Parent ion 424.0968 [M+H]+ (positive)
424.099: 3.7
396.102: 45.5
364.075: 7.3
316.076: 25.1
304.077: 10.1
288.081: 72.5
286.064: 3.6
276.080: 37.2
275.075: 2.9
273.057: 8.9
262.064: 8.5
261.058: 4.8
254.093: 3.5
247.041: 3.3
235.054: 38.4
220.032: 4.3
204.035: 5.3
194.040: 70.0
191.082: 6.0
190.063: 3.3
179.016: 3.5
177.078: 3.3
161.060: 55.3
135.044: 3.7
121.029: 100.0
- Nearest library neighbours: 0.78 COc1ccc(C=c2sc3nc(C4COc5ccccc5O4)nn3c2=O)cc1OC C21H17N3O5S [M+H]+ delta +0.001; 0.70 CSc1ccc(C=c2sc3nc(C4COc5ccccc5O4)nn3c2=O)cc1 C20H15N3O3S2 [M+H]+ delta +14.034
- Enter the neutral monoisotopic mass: 423.0889
- Which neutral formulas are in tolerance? C21H17N3O5S (+1.5 ppm), C16H17F4N3O4S (+4.6 ppm), C17H27ClNO3PS2 (+8.7 ppm); 235 CHNOPSFCl formulas within 10 ppm
- Which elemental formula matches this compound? C21H17N3O5S
- Major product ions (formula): 396.102 C20H18N3O4S+, 316.076 C15H14N3O3S+, 304.077 C14H14N3O3S+, 288.081 C14H14N3O2S+, 121.029 C7H5O2+
- Best-matching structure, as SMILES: c12nc(C3COc4ccccc4O3)nn1c(=O)c(=Cc1ccc(OC)cc1OC)s2
- Instrument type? Bruker timsTOF Pro 2
- Collision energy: 40 eV
- Collision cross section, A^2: 214.4
